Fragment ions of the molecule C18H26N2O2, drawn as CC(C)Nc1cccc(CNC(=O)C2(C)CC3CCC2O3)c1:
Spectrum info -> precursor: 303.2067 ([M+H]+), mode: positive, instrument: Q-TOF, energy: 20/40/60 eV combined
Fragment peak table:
77.040 (8)(C6H5+)  79.056 (6)(C6H7+)  91.056 (3)(C7H7+)  93.071 (3)(C7H9+)  106.066 (100)(C7H8N+)  111.082 (10)(C7H11O+)  120.082 (3)(C8H10N+)  133.089 (5)(C9H11N+)  148.113 (27)(C10H14N+)  261.161 (84)(C15H21N2O2+)  303.207 (62)(C18H27N2O2+)
